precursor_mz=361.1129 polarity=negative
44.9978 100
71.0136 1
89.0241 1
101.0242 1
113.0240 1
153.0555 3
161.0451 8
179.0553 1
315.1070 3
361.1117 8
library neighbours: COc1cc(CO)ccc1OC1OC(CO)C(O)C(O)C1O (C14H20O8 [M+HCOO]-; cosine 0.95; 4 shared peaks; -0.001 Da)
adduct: [M+HCOO]-
formula: C14H20O8
smiles: COc1ccc(OC2OC(CO)C(O)C(O)C2O)cc1OC
name: 3,4-Dimethoxyphenyl beta-D-glucoside
main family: Pinaceae
instrument: Orbitrap ID-X
collision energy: 15% (normalized)
